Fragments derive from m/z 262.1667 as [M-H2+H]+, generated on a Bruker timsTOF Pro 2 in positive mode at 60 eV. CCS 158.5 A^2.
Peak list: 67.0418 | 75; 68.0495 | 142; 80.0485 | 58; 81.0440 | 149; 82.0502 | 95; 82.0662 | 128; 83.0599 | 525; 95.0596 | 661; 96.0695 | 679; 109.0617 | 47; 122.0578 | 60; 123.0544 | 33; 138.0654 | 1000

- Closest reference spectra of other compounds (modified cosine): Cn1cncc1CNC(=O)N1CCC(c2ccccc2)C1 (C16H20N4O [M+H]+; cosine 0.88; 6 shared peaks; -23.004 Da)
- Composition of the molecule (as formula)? C13H21N5O
- Molecular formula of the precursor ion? C13H20N5O+
- Major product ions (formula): 138.0654 C6H8N3O+; 96.0695 C5H8N2+; 95.0596 C5H7N2+; 83.0599 C4H7N2+; 82.0662 C5H8N+; 81.0440 C4H5N2+; 68.0495 C4H6N+; 67.0418 C4H5N+
- What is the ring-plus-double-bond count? 6
- Predicted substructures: tertiary amine, urea, pyrrolidine, imidazole
- Structure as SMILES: CN1CC2CCN(C(=O)NCc3cncn3C)C2C1
